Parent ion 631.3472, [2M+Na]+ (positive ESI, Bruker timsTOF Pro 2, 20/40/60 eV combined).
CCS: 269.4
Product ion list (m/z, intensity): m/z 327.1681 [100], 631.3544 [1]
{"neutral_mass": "304.1787", "formula": "C17H24N2O3", "fragments": "327.1681 C17H24N2NaO3+", "rdbe": "7"}
